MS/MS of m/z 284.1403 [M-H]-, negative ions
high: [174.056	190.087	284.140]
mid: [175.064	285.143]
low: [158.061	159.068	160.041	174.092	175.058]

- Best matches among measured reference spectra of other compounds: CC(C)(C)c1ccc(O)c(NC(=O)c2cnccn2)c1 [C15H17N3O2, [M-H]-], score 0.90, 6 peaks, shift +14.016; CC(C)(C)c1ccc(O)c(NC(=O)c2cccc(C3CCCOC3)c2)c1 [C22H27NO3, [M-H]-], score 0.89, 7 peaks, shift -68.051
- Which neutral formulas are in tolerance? C16H19N3O2 (-0.5 ppm), C8H21ClFN7O (-1.5 ppm), C9H16FN9O (+4.9 ppm); 22 CHNOPSFCl formulas within 10 ppm
- Which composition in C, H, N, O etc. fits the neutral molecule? C16H19N3O2
- Suggested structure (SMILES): Cc1cnc(C(=O)Nc2cc(C(C)(C)C)ccc2O)cn1
- MS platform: Bruker timsTOF Pro 2
- Which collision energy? 20/40/60 eV combined
- CCS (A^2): 248.5
